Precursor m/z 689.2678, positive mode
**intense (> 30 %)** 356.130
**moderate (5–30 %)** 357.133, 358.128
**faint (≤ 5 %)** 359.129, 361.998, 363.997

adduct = [2M+Na]+
formula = C18H23NO3S
fragments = 356.130 C18H23NNaO3S+
instrument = Bruker timsTOF Pro 2
collision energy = stepped 20/40/60 eV
ccs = 243.0
